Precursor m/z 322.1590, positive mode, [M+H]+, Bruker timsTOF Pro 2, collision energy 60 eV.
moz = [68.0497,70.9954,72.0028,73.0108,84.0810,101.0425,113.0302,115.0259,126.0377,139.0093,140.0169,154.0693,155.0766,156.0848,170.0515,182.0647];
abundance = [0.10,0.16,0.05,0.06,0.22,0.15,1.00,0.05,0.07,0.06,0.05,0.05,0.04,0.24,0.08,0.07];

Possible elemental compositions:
C24H19N (-0.1 ppm), C16H23N3O2S (+1.9 ppm), C9H20FN9OS (+6.8 ppm), C9H23F3N5O2P (-7.5 ppm); 32 CHNOPSFCl formulas within 10 ppm
Elemental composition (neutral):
C16H23N3O2S
Any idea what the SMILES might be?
CCCCc1nc(C)c(C(=O)N(C)Cc2c(C)noc2C)s1
